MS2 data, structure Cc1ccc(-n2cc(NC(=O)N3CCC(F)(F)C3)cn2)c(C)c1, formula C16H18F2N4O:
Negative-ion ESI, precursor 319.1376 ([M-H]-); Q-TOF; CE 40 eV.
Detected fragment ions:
185.0722|1.00 C11H9N2O-
157.0769|0.22 C10H9N2-
84.0254|0.16 C4H3FN-
212.0828|0.12 C12H10N3O-
86.0415|0.11 C4H5FN-
159.0928|0.09 C10H11N2-
130.0659|0.06
155.0603|0.05 C10H7N2-
299.1317|0.04 C16H16FN4O-
169.0771|0.03 C11H9N2-
66.0343|0.02 C4H4N-
209.1060|0.02
CCS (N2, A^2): 182.9
